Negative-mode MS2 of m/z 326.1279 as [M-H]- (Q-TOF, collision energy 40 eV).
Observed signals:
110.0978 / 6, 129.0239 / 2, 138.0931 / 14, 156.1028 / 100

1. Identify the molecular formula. C15H22ClN3O3
2. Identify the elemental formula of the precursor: C15H21ClN3O3-
3. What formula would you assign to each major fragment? 156.1028 C8H14NO2-, 138.0931 C8H12NO-, 110.0978 C7H12N-
4. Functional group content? carboxylic acid; amide; piperidine; pyrazole; aryl chloride
5. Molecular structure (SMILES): Cc1nn(CC(=O)N2CCCCC2CCC(=O)O)c(C)c1Cl
